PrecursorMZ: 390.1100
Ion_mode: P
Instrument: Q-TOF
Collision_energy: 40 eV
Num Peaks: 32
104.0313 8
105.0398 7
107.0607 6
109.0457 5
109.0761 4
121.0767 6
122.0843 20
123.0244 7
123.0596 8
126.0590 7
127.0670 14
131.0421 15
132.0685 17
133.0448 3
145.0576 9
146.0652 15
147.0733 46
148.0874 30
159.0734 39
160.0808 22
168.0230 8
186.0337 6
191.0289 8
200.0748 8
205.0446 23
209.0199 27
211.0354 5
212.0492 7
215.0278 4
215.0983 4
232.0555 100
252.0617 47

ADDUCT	[M+H]+
PRECURSOR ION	C16H19F3N3O3S+
FRAGMENTS	168.0230 C6H6N3OS+; 147.0733 C6H9F2N2+; 145.0576 C6H7F2N2+; 133.0448 C9H6F+; 127.0670 C6H8FN2+; 123.0596 C8H8F+; 109.0761 C6H9N2+; 107.0607 C6H7N2+
FORMULA	C16H18F3N3O3S
GROUPS	sulfonamide; benzene ring; morpholine; pyrazole; aryl fluoride
SMILES	Cc1nn(C)c(S(=O)(=O)N2CCOCC2c2ccc(F)cc2)c1C(F)F
